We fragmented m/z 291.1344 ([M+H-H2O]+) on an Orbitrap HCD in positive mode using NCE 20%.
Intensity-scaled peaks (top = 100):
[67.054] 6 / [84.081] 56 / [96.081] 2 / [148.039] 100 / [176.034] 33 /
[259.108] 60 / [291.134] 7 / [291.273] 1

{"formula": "C15H20N2O5", "rdbe": "7", "smiles": "COCCC(C)(O)CNC(=O)Cn1c(=O)oc2ccccc21"}
